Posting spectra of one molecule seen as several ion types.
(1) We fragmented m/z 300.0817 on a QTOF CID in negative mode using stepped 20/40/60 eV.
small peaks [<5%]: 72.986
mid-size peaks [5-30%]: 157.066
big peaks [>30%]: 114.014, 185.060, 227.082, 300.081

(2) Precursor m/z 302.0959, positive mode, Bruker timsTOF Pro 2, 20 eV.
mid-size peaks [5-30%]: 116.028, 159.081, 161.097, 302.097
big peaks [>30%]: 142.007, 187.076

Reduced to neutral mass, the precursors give 301.0890 from 300.0817 as [M-H]-; 301.0886 from 302.0959 as [M+H]+.
Q: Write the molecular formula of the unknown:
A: C15H15N3O2S
Q: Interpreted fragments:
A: from the [M-H]- precursor, 185.060 C12H9O2-; 157.066 C11H9O-; 114.014 C3H4N3S-
Q: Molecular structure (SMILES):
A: Cc1cc(C)c2c(CC(=O)Nc3nnc(C)s3)coc2c1
